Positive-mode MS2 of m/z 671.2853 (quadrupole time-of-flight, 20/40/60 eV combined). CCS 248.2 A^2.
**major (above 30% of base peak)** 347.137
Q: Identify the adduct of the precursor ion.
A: [2M+Na]+
Q: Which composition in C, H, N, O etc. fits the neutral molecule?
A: C19H20N2O3
